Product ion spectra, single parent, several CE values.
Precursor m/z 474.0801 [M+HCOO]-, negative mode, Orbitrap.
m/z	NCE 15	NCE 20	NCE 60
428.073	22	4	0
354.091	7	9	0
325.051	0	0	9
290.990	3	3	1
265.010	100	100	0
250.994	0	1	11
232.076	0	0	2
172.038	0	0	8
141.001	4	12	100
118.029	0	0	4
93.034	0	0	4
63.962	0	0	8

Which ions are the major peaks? 428.073 C20H18N3O4S2-, 265.010 C11H9N2O2S2-, 250.994 C10H7N2O2S2-
Best-fit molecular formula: C20H19N3O4S2
Putative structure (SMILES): CCOc1ccc(NC(=O)CSc2ccc(S(=O)(=O)c3ccccc3)nn2)cc1
What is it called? 2-{[6-(BENZENESULFONYL)PYRIDAZIN-3-YL]SULFANYL}-N-(4-ETHOXYPHENYL)ACETAMIDE
